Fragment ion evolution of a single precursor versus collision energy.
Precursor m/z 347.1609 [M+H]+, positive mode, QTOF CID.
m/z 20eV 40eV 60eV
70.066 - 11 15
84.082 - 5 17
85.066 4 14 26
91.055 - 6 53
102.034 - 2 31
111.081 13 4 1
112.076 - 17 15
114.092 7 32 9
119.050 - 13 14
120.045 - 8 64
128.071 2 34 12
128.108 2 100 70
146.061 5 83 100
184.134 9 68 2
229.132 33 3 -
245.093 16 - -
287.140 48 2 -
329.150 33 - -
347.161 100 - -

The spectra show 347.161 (C18H23N2O5+) as the strongest signal at low energy, with 146.061 (C9H8NO+) taking its place at high energy.
Which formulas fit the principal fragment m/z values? 329.150 C18H21N2O4+; 287.140 C16H19N2O3+; 245.093 C13H13N2O3+; 184.134 C10H18NO2+; 146.061 C9H8NO+; 128.108 C7H14NO+; 128.071 C6H10NO2+; 120.045 C7H6NO+. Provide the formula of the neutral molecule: C18H22N2O5. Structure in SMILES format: C(=O)(O)CCN(CC1CCCO1)C(=O)C(C)Oc1ccccc1C#N. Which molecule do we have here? 3-[2-(2-cyanophenoxy)-N-[(oxolan-2-yl)methyl]propanamido]propanoic acid.
